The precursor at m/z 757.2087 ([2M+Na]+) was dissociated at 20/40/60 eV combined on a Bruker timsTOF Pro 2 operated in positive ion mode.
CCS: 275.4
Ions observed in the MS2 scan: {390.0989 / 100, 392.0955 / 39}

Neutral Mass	367.1088
Formula	C20H18ClN3O2
Precursor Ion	C40H36Cl2N6NaO4+
